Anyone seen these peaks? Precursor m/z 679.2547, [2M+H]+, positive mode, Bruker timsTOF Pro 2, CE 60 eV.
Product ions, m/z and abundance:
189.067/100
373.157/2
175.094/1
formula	C15H21N3O4S
groups	amide; sulfone; benzene ring; imidazole
smiles	CCn1c(=O)[nH]c2ccc(C(=O)N(C)CCS(=O)(=O)CC)cc21
